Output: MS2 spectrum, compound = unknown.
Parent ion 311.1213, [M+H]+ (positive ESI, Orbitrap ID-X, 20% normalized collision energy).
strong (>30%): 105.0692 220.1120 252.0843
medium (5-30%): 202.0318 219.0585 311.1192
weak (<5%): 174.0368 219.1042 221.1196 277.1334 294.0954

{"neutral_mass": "310.1140", "formula": "C18H18N2OS", "rdbe": "11", "groups": "amide; thioether; benzene ring; indole", "smiles": "O=C(N)CSc1cn(Cc2ccccc2C)c2ccccc12", "name": "2-((1-(2-methylbenzyl)-1H-indol-3-yl)thio)acetamide"}
